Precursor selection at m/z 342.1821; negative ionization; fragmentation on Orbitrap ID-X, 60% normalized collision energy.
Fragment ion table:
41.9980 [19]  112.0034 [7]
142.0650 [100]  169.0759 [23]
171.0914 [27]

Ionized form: [M-H]-
What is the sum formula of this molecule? C19H25N3O3
Anyone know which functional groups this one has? ester, methoxy, urea, benzene ring, indole
Any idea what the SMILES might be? COC(=O)C(CC(C)C)NC(=O)N1CCc2c([nH]c3ccccc23)C1
